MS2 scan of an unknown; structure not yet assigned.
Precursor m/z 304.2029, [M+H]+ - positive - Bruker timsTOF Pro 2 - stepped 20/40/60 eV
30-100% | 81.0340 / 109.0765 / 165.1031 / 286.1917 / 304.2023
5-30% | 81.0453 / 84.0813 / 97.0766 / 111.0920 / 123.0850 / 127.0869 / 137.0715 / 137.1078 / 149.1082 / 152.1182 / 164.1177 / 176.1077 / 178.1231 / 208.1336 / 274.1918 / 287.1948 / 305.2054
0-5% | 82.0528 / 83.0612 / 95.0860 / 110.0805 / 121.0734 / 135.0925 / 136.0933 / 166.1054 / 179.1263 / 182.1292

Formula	C17H25N3O2
Smiles	CCn1ccnc1C1OCCC1NC(C)CCc1ccco1
Name	(2S,3S)-2-(1-ethyl-1H-imidazol-2-yl)-N-[4-(furan-2-yl)butan-2-yl]oxolan-3-amine
